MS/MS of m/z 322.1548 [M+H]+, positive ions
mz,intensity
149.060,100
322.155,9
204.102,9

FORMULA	C19H19N3O2
PRECURSOR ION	C19H20N3O2+
FRAGMENTS	204.102 C12H14NO2+, 149.060 C9H9O2+
SMILES	c1ccc2c(c1)ncn2C1CN(Cc2ccc3c(c2)OCCO3)C1
INSTRUMENT	Orbitrap ID-X
COLLISION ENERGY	20% (normalized)
